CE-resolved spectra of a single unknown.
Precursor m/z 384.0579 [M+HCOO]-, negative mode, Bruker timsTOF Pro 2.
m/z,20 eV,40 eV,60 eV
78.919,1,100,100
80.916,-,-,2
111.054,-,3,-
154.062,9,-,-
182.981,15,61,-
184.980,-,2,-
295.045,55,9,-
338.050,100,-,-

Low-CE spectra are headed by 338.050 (C14H17BrN3O2-); high-CE spectra are headed by 78.919 (Br-).
1. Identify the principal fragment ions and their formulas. 338.050 C14H17BrN3O2-, 295.045 C13H16BrN2O-, 182.981 C8H8Br-, 78.919 Br-
2. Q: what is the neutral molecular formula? C14H18BrN3O2
3. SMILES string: Cc1cc(Br)ccc1CC(=O)NC1CCN(C(N)=O)C1
4. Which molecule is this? 3-[2-(4-bromo-2-methylphenyl)acetamido]pyrrolidine-1-carboxamide
